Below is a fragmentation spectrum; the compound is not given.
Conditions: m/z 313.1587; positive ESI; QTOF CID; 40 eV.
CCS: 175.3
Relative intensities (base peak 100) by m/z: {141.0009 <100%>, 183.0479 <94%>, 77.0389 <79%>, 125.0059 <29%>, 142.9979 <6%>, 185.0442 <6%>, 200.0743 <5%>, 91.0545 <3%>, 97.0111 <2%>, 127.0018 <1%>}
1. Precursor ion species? [M+H]+
2. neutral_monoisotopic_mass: 312.1508
3. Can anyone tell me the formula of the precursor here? C15H25N2O3S+
4. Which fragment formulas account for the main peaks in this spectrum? 200.0743 C9H14NO2S+; 183.0479 C9H11O2S+; 141.0009 C6H5O2S+; 125.0059 C6H5OS+; 77.0389 C6H5+
5. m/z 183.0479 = C9H11O2S+
6. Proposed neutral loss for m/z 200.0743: C6H11NO
7. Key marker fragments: 77.0389 = phenyl
8. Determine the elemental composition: C15H24N2O3S
9. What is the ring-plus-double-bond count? 5
10. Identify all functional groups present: urea, benzene ring
11. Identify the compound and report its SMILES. CC(C)C(C)NC(=O)NCCCS(=O)(=O)c1ccccc1
